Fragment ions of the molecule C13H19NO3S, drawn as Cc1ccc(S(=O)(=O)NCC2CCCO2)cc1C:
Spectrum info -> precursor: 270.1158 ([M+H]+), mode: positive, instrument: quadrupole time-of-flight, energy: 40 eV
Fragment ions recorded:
105.0700|1.00 C8H9+
79.0544|0.22
77.0388|0.18 C6H5+
103.0542|0.15 C8H7+
84.0810|0.07 C5H10N+
169.0326|0.03 C8H9O2S+
153.0382|0.03 C8H9OS+
67.0541|0.02 C5H7+
Ion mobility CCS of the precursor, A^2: 159.4
